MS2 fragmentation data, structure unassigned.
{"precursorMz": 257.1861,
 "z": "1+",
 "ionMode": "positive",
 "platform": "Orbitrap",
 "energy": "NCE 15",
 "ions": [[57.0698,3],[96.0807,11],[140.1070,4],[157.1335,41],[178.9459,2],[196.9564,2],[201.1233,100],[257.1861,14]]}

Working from [M+H]+: M = 257.1861 - 1.0073 = 256.1788 Da.
Only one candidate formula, C13H24N2O3, falls inside +/-5 ppm (+0.5 ppm; RDBE 3).
With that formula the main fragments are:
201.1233 C9H17N2O3+, loss of butene (C4H8)
157.1335 C8H17N2O+, loss of a Boc group, as isobutene + CO2 (C5H8O2)
140.1070 C8H14NO+, loss of C5H11NO2
96.0807 C6H10N+, loss of C7H15NO3
57.0698 C4H9+, loss of C9H16N2O3; butyl cation
Candidate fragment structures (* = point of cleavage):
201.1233 *OC(=O)N1CCC2(CC1)CNCCO2
157.1335 *N1CCC2(CC1)CNCCO2
140.1070 *CCC1(CC*)CNCCO1
57.0698 *C(C)(C)C
Taken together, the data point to CC(C)(C)OC(=O)N1CCC2(CC1)CNCCO2 (C13H24N2O3).
